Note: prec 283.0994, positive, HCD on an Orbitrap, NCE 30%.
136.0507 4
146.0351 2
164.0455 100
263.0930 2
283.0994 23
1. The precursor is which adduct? [M+H]+
2. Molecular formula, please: C15H11FN4O
3. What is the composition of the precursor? C15H12FN4O+
4. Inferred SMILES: O=C(c1ccnc2nc[nH]c12)N1CCc2ccc(F)cc21
5. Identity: 6-fluoro-1-{3H-imidazo[4,5-b]pyridine-7-carbonyl}-2,3-dihydro-1H-indole
